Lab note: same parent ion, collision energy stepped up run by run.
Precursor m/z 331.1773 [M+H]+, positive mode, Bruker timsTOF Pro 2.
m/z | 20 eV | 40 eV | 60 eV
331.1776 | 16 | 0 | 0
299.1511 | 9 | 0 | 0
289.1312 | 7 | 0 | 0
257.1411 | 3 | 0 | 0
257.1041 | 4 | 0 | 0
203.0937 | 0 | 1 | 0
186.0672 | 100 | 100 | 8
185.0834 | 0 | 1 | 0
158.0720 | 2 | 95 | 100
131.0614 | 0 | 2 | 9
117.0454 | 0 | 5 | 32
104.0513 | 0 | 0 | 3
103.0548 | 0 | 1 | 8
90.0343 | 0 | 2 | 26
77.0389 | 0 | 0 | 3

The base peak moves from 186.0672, C10H8N3O+, at the lowest energy to 158.0720, C9H8N3+, at the highest.
What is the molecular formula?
C17H22N4O3
Structure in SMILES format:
C(C)(C)N(CCC(=O)OC)C(=O)c1cccc(-c2n[nH]c(C)n2)c1
